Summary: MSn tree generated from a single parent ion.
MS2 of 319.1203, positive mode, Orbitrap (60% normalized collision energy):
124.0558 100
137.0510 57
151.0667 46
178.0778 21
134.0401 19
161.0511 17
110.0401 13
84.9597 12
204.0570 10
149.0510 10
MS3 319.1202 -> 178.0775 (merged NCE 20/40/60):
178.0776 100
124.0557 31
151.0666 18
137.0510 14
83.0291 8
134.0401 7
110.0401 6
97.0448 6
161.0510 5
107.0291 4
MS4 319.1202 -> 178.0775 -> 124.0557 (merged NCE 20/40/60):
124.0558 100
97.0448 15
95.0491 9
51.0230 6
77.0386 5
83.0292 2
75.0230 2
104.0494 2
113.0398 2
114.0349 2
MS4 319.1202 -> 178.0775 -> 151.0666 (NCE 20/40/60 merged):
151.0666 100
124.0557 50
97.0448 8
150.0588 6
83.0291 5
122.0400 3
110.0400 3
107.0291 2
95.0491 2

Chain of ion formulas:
C15H16FN4O3+ -(C6H7NO3)-> C9H9FN3+ -(C2H2N2)-> C7H7FN+
C15H16FN4O3+ -(C6H7NO3)-> C9H9FN3+ -(CHN)-> C8H8FN2+
{"adduct": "[M+H]+", "formula": "C15H15FN4O3", "smiles": "c1cc(F)ccc1-n1nccc1NC(=O)NC1CC(C(=O)O)C1"}
